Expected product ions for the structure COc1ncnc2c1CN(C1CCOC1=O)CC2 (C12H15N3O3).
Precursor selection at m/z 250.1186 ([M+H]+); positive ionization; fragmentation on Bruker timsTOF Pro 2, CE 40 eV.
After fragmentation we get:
Abundant:
96.0446 [C5H6NO+] 137.0712 [C7H9N2O+]
Less abundant:
68.0497 [C4H6N+]
Collision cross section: 151.3
